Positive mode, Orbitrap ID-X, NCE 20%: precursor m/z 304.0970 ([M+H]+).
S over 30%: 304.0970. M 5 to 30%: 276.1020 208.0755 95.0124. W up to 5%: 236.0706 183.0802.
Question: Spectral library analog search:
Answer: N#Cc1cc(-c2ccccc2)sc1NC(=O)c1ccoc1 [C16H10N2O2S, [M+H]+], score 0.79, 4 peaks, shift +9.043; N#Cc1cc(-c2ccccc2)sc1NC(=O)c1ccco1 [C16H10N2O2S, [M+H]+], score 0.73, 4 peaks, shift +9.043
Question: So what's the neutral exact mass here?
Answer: 303.0895
Question: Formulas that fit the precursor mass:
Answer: C11H15ClFN5O2 (-0.4 ppm), C19H13NO3 (+0.6 ppm), C11H14F5NO3 (+1.1 ppm), C8H16ClF2N5O3 (-4.1 ppm); 28 CHNOPSFCl formulas within 5 ppm
Question: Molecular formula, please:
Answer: C19H13NO3
Question: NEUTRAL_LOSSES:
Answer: CO (carbon monoxide) to 276.1020
Question: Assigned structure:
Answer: O=C(Nc1ccc(-c2cc3ccccc3o2)cc1)c1ccco1
